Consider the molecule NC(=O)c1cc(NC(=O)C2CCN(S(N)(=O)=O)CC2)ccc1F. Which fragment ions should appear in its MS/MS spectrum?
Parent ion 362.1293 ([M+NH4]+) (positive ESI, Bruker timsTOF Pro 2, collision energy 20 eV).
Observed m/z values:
major (> 30 %): 328.0779. moderate (5–30 %): 191.0480,345.1036. minor (≤ 5 %): 191.0547,266.1247,266.1321,288.1121,330.0755.
Collision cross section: 174.3
